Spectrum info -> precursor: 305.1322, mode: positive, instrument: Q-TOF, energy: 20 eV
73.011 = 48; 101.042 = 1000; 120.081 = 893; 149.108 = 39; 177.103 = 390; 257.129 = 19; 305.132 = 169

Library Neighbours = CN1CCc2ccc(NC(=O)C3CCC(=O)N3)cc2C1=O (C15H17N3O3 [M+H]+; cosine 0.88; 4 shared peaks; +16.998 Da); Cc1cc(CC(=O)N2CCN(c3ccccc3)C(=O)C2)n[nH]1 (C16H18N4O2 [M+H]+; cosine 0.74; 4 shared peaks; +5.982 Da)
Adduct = [M+H]+
Neutral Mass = 304.1245
Candidate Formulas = C7H22FN6O2PS (+0.9 ppm), C16H20N2O2S (+1.2 ppm), C17H21O3P (+6.9 ppm), C10H20ClF3N4O (-9.4 ppm); 42 CHNOPSFCl formulas within 10 ppm
Formula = C16H20N2O2S
Smiles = CSC1(C(=O)N2CC(=O)N(C)c3ccccc3C2)CCC1
Name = 1-methyl-4-[1-(methylsulfanyl)cyclobutanecarbonyl]-2,3,4,5-tetrahydro-1H-1,4-benzodiazepin-2-one
